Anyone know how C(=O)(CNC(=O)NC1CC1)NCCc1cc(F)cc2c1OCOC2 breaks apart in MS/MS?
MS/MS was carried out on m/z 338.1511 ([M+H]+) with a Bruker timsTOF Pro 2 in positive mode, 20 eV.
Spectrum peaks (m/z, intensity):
{"mz": [141.0666, 168.0830, 197.1096, 225.1040, 251.0836, 255.1143], "h": [4, 7, 3, 100, 4, 19]}
Collision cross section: 242.3
